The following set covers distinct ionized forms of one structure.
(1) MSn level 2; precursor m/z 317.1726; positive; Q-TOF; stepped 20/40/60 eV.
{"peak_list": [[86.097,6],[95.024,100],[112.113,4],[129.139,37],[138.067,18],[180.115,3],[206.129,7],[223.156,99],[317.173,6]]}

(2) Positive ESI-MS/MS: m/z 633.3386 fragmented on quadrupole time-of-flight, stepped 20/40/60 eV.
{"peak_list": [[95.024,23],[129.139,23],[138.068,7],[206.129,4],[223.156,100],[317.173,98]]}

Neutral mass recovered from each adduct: 316.1653 from 317.1726 as [M+H]+; 316.1657 from 633.3386 as [2M+H]+.
Formula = C15H20N6O2
Fragments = from the [2M+H]+ precursor, 317.173 C15H21N6O2+; 223.156 C11H19N4O+; 138.068 C6H8N3O+; 129.139 C7H17N2+; 95.024 C4H3N2O+
Smiles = CCCC1CN(C(=O)c2cn[nH]c2)CCN1C(=O)c1cn[nH]c1
